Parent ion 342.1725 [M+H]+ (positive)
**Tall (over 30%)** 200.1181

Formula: C18H20FN5O
Smiles: Cc1nc(C)c(F)c(OCC2CCN(c3cc(C#N)ccn3)CC2)n1
Instrument: Orbitrap ID-X
Collision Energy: 20% (normalized)
